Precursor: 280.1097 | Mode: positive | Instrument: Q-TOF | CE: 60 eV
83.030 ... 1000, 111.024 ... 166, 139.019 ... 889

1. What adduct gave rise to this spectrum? [M+H]+
2. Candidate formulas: C13H14FN3O3 (+1.8 ppm), C9H13N9S (+3.4 ppm), C13H14F5N (-7.9 ppm), C8H17N5O4S (+8.2 ppm); 25 CHNOPSFCl formulas within 10 ppm
3. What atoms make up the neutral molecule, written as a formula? C13H14FN3O3
4. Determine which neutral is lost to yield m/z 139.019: C6H11N3O
5. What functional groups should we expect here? amide; phenol; benzene ring; aryl fluoride
6. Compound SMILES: CCC(NC(=O)c1c(O)cccc1F)c1noc(C)n1
